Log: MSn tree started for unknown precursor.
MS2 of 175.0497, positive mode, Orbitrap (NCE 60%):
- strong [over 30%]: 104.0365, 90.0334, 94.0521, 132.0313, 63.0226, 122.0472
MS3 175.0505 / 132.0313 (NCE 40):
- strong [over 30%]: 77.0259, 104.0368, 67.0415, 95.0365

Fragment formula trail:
C9H7N2O2+, minus C2H3O gives C7H4N2O+
What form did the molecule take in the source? [M+H-H2O]+
So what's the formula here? C9H8N2O3
Identify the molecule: 7-METHOXYIMIDAZO[1,2-A]PYRIDINE-8-CARBOXYLIC ACID
Which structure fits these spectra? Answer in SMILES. COc1ccn2ccnc2c1C(=O)O
